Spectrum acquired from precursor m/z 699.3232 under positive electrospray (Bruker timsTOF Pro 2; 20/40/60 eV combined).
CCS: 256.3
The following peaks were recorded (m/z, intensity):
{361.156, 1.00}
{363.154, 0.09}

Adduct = [2M+Na]+
Formula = C17H26N2O3S
